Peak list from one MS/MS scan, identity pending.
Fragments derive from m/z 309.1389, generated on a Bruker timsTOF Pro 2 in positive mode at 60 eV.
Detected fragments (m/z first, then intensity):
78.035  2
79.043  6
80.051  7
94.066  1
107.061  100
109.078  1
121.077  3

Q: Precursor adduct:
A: [M+H]+
Q: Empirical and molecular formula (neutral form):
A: C14H20N4O2S
Q: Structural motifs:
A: sulfonamide; pyridine; pyrazole
Q: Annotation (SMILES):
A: C(C)n1nc(C)c(S(=O)(=O)N(CC)c2cccnc2)c1C
